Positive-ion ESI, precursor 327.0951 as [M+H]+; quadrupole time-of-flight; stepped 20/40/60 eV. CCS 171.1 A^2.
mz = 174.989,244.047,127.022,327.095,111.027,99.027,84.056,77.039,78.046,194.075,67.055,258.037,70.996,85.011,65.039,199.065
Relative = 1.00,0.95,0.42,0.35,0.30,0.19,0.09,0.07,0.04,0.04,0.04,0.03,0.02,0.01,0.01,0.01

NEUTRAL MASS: 326.0871
PRECURSOR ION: C13H19N4O2S2+
FRAGMENTS: 244.047 C10H14NO2S2+, 174.989 C6H7O2S2+, 111.027 C6H7S+
FORMULA: C13H18N4O2S2
GROUPS: sulfonamide, pyrrolidine, thiophene
SMILES: Cc1cc(C)c(S(=O)(=O)N2CCCC2c2nncn2C)s1
